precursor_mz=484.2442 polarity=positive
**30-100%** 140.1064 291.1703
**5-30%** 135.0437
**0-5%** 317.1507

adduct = [M+H]+
formula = C26H33N3O6
diagnostic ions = 135.0437 = methylenedioxybenzyl or methoxybenzoyl
groups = ester; amide; benzene ring; piperidine
smiles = CCOC(=O)c1c(C)[nH]c(C(=O)N2CCC(C(C)C(=O)NCc3ccc4c(c3)OCO4)CC2)c1C
instrument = Orbitrap ID-X
collision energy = NCE 30
